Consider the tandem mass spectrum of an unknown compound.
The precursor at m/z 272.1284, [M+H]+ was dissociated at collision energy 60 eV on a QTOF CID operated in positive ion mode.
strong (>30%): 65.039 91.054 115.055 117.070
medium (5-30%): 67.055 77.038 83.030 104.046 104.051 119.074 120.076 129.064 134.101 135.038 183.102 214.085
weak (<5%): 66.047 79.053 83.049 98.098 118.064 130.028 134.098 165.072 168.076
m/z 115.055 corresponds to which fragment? C9H7+. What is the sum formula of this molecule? C16H17NO3. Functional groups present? carboxylic acid, amide, benzene ring. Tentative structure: C1(NC(=O)C23CC(C(=O)O)(C2)C3)(c2ccccc2)CC1.
